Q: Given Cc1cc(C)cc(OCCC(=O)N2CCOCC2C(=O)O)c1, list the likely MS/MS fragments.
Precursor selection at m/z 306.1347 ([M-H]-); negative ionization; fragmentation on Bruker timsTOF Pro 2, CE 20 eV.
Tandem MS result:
121.0663 (999), 184.0619 (926), 71.0140 (266), 140.0711 (71)
Collision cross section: 173.8
